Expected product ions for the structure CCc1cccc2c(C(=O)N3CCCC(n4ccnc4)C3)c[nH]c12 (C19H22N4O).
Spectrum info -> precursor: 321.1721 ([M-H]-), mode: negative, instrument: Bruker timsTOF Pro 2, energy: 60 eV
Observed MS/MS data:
major (>30%) at m/z 67.0300 [C3H3N2-], 150.1038 [C8H12N3-].
moderate (5-30%) at m/z 129.0583 [C9H7N-], 143.0742 [C10H9N-], 155.0372, 157.0531, 170.0611 [C11H8NO-], 172.0767 [C11H10NO-].
Ion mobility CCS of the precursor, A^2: 194.1
